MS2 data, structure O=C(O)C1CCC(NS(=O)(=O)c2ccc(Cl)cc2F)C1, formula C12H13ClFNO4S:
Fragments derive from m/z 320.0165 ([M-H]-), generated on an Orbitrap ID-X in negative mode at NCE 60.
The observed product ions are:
strong (>30%): 77.965 187.957 207.963
medium (5-30%): 63.962 108.985 123.995 128.991 144.002
